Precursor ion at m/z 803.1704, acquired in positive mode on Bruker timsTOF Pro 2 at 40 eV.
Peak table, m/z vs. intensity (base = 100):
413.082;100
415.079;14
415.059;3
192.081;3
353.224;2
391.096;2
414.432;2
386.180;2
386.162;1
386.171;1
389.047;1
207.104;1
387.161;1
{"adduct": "[2M+Na]+", "formula": "C15H22N2O6S2", "smiles": "Cc1cc(S(=O)(=O)N2CCCC(S(=O)(=O)N(C)C)C2)ccc1C(=O)O", "name": "4-{[3-(dimethylsulfamoyl)piperidin-1-yl]sulfonyl}-2-methylbenzoic acid"}
